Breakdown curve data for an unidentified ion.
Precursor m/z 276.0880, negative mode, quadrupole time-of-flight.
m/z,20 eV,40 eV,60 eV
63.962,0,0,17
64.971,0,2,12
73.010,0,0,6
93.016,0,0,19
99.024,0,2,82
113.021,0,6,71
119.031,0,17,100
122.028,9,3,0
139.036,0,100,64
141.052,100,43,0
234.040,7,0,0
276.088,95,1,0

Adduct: [M-H]-
Formula: C12H17F2NO2S
Smiles: CCCS(=O)(=O)NCC(C)c1ccc(F)c(F)c1
Name: N-[2-(3,4-difluorophenyl)propyl]propane-1-sulfonamide
